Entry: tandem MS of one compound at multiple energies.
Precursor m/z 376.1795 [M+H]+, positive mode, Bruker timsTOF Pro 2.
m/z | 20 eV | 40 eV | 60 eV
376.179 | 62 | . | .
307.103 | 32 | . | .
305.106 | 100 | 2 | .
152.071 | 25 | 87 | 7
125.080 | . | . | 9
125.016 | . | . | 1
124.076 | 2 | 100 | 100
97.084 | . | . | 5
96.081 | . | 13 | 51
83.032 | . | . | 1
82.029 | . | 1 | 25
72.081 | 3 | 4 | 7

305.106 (C16H18ClN2O2+) rules the low-energy spectrum, and 124.076 (C7H10NO+) rules the high-energy one.
1. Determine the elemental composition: C20H26ClN3O2
2. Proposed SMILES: c1(Cl)ccccc1C(CNC(=O)c1oc(C(C)C)nc1C)N1CCCC1
